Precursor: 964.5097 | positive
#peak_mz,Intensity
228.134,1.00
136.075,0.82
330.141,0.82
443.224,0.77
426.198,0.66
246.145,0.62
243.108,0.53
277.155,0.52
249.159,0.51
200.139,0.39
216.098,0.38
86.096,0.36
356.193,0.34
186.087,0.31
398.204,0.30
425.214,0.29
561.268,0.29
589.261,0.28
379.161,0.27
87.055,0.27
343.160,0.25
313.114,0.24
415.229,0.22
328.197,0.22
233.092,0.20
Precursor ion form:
[M+H]+
Determine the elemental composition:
C43H69N11O14
Determine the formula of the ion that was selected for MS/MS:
C43H70N11O14+
Assign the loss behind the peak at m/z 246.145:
C33H50N8O10
Compound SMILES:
N(C(=O)C(C)NC(=O)CNC(=O)C(CO)NC(=O)C(CC(C)C)NC(=O)C(N)Cc1ccc(O)cc1)C(CC(N)=O)C(=O)NC(CC(C)C)C(=O)NC(CC(N)=O)C(=O)NC(CC(C)C)C(=O)O
Which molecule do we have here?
Carcinoembryonic Antigen CEA
Instrument:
Orbitrap ID-X
Collision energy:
NCE 30%
